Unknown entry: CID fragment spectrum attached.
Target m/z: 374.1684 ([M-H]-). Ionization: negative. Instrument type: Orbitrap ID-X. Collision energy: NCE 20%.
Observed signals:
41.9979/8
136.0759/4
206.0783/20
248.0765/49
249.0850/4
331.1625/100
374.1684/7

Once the [M-H]- adduct is accounted for, M = 374.1684 + 1.0073 = 375.1757 Da.
Mass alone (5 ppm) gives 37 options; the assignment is C17H24F3N3O3, error -3.5 ppm, RDBE 6.
Major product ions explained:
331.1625 C16H22F3N2O2-, loss of isocyanic acid (CHNO)
136.0759 C8H10NO-, loss of C9H13F3N2O2
41.9979 CNO-, loss of C16H23F3N2O2; cyanate
Annotation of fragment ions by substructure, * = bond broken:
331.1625 *N(C(=O)C(*)(NC(=O)C1CCCCC1)C(F)(F)F)C1CCCCC1
Conclusion: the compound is O=C(NC1(C(F)(F)F)NC(=O)N(C2CCCCC2)C1=O)C1CCCCC1, formula C17H24F3N3O3.
Any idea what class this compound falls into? Amino acids, peptides, and analogues
